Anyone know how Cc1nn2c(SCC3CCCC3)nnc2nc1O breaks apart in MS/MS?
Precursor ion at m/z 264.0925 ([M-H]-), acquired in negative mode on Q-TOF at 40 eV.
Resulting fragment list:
<pre>
mass_to_charge=139.980; intensity=100
mass_to_charge=181.006; intensity=26
mass_to_charge=223.065; intensity=5
mass_to_charge=97.982; intensity=3
mass_to_charge=83.979; intensity=3
mass_to_charge=109.016; intensity=2
</pre>
CCS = 164.9
